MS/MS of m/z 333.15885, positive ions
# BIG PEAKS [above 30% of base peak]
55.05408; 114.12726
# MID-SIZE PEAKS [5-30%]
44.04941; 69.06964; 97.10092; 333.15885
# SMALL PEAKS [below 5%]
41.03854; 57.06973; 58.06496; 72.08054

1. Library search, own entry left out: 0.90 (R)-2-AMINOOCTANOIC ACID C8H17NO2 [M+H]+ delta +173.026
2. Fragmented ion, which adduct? [M+H]+
3. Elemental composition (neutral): C13H24N4O4S
4. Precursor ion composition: C13H25N4O4S+
5. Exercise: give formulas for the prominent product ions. 114.12726 C7H16N+; 97.10092 C7H13+; 57.06973 C4H9+; 55.05408 C4H7+
6. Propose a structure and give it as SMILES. CC(C)CC(C)(CN)NS(=O)(=O)c1cn(C)c(=O)n(C)c1=O
7. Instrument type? Orbitrap ID-X, MSn scans merged into one pseudo-MS2
8. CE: merged NCE 15/20/30/40/60
